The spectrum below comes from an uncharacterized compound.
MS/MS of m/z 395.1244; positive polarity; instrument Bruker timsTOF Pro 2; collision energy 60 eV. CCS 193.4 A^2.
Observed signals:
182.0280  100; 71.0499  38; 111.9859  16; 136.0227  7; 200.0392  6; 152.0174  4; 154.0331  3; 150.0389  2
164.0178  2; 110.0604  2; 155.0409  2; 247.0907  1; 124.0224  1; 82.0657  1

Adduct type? [M+H]+. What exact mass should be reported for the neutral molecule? 394.1163. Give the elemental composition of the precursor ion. C19H21F2N2O3S+. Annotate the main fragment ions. 71.0499 C4H7O+. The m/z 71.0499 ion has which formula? C4H7O+. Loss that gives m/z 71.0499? C15H14F2N2O2S. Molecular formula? C19H20F2N2O3S. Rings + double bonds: 10. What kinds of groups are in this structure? amide; benzene ring; piperidine; thiazole; aryl fluoride. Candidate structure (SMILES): O=C(c1csc(C2CCCO2)n1)N1CCC(Oc2ccc(F)cc2F)CC1.
